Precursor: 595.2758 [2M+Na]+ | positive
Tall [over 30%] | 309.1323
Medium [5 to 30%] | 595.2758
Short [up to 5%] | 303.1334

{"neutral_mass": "286.1430", "formula": "C15H18N4O2", "instrument": "Bruker timsTOF Pro 2", "collision_energy": "20 eV", "ccs": "234.4"}
